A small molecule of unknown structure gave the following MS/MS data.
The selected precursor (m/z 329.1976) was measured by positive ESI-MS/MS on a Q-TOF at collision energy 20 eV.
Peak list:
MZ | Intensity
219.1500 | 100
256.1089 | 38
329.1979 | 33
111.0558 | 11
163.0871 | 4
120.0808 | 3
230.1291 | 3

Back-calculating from [M+H]+, 329.1976 - 1.0073 yields a neutral mass of 328.1903 Da.
Tolerance 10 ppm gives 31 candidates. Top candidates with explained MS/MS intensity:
C10H26ClFN8O +0.3 ppm, 89%
C18H24N4O2 +1.2 ppm, 100%
C12H30Cl2N6 -1.8 ppm, 90%
C13H25ClN8 +3.8 ppm, 93%
Formula C18H24N4O2 matches the most product ion signal (+1.2 ppm, 9 rings plus double bonds).
Fragment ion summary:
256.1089 C14H14N3O2+, loss of C4H11N
219.1500 C13H19N2O+, loss of C5H6N2O
163.0871 C9H11N2O+, loss of C9H14N2O
111.0558 C5H7N2O+, loss of C13H18N2O
Fragment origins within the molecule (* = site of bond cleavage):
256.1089 *C(=O)c1ccc(NCc2nnc(C3CC3)o2)c(C)c1
219.1500 *CNc1ccc(C(=O)NC(C)CC)cc1C
163.0871 *CNc1ccc(C(=O)N*)cc1C
111.0558 *c1nnc(C2CC2)o1
Final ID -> n1nc(C2CC2)oc1CNc1ccc(C(=O)NC(C)CC)cc1C | C18H24N4O2
